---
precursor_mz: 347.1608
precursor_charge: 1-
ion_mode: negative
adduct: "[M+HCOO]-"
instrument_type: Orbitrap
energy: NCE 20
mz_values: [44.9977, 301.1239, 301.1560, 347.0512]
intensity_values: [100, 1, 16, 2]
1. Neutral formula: C17H22N2O3
2. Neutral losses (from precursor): CH2O2 (formic acid from the adduct) to 301.1560
3. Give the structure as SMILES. CC1(NC(=O)c2ccc(C(=O)NC3CC3)cc2)CCCOC1
